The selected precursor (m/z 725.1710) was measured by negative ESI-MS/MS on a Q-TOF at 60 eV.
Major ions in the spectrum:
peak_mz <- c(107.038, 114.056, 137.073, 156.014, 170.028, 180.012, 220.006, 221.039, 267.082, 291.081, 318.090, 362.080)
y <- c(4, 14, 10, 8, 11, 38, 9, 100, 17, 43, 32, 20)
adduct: [2M-H]-
neutral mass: 363.0889
formula: C16H17N3O5S
smiles: CS(=O)(=O)c1ccccc1-n1cc(C(=O)N2CCCC2C(=O)O)cn1
